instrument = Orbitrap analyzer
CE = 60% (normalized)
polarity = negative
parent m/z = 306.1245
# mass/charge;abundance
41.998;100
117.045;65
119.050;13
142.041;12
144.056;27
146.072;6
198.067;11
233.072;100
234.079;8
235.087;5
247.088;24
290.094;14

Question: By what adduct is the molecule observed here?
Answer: [M-H]-
Question: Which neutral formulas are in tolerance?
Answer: C10H18F5N3O2 (-0.5 ppm), C18H17N3O2 (-1.0 ppm), C13H18ClN7 (+1.8 ppm), C10H19ClFN7O (-1.9 ppm), C15H18FN3O3 (-4.7 ppm); 16 CHNOPSFCl formulas within 5 ppm
Question: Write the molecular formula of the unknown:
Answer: C18H17N3O2
Question: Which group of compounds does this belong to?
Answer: Organoheterocyclic compounds / Benzodiazepines
Question: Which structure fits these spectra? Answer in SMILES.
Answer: COc1ccc(C2Nc3ccccc3NC3=C2C(=O)NC3)cc1
